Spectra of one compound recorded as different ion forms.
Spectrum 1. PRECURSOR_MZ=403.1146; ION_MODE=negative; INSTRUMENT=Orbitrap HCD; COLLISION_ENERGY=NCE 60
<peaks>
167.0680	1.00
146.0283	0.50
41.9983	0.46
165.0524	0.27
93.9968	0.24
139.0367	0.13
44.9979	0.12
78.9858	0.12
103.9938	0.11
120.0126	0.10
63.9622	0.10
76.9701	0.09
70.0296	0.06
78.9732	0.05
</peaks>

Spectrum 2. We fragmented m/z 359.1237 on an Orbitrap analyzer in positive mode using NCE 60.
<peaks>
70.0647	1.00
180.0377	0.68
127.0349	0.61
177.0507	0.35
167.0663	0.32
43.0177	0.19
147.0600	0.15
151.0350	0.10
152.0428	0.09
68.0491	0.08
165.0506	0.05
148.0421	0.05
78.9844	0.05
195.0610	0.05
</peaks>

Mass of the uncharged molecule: 358.1164 from 403.1146 as [M+HCOO]-; 358.1164 from 359.1237 as [M+H]+.
1. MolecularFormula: C16H20F2N2O3S
2. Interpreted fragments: from the [M+H]+ precursor, 180.0377 C10H6F2O+; 167.0663 C10H9F2+; 127.0349 C7H5F2+; 70.0647 C4H8N+; 43.0177 C2H3O+
3. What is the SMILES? CC1(c2ccc(F)c(F)c2)CC1C(=O)NC1CC(NS(C)(=O)=O)C1
